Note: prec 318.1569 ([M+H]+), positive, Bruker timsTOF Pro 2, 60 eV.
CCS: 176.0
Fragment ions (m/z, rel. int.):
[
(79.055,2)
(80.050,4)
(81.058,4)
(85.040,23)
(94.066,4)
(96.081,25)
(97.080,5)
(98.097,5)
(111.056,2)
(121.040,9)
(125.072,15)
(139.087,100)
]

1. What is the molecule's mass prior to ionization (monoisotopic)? 317.1488
2. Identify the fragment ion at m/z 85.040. C3H5N2O+
3. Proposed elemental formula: C15H19N5O3
4. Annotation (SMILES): O=C1NCCN1C1CCN(Cc2nc(-c3ccoc3)no2)CC1
